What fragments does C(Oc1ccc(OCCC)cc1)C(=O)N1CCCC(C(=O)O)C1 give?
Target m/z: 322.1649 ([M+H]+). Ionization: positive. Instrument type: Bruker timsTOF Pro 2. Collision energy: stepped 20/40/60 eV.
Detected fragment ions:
322.1652   1000
110.0371   604
126.0923   556
84.0812   555
128.0714   448
130.0872   438
152.0714   402
123.0447   271
304.1539   258
165.0916   254
112.0766   240
142.0871   200
276.1598   168
95.0497   127
109.0298   122
82.0655   90
Ion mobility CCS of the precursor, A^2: 183.2
